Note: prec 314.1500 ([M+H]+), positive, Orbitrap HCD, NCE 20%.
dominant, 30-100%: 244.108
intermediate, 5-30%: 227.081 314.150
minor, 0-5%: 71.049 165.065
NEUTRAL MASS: 313.1426
CANDIDATE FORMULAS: C17H19N3O3 (+0.3 ppm), C10H19N9OS (-1.9 ppm), C14H23ClF3NO (+2.2 ppm), C12H22F3N3OS (-2.7 ppm), C12H28ClN3S2 (+4.5 ppm); 17 CHNOPSFCl formulas within 5 ppm
FORMULA: C17H19N3O3
FRAGMENTS: 244.108 C13H14N3O2+; 227.081 C13H11N2O2+
SMILES: COc1cc(NC(=O)c2cccnc2)ccc1NC(=O)C(C)C
